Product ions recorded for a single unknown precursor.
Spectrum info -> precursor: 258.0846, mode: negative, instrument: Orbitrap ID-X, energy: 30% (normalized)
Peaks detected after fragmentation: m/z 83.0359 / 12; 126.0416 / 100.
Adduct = [M-H]-
Formula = C8H13N5O5
Groups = alcohol, aniline nitrogen
Name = 6-Amino-5-azacytidine
Smiles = Nc1nc(N)n(C2OC(CO)C(O)C2O)c(=O)n1
